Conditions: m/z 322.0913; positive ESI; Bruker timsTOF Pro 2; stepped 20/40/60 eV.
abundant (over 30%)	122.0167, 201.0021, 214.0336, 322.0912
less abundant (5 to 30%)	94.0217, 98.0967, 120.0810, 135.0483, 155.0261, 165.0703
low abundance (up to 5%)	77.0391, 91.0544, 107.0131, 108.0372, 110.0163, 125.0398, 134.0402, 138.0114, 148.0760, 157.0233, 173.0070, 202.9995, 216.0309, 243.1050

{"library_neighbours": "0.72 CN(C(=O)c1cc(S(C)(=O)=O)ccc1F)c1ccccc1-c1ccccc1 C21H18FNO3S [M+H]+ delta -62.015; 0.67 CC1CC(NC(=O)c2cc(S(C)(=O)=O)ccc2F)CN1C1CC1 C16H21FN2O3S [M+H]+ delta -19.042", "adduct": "[M+H]+", "candidate_formulas": "C10H22Cl2FN3OS (-1.4 ppm), C16H16FNO3S (+1.7 ppm), C10H12N9O2P (-3.5 ppm), C7H21FN5O2PS2 (-5.6 ppm); 67 CHNOPSFCl formulas within 10 ppm", "formula": "C16H16FNO3S", "fragments": "148.0760 C9H10NO+; 122.0167 C7H3FO+; 120.0810 C8H10N+; 94.0217 C6H3F+; 91.0544 C7H7+", "name": "2-fluoro-5-methanesulfonyl-N-methyl-N-(3-methylphenyl)benzamide", "smiles": "Cc1cccc(N(C)C(=O)c2cc(S(C)(=O)=O)ccc2F)c1"}
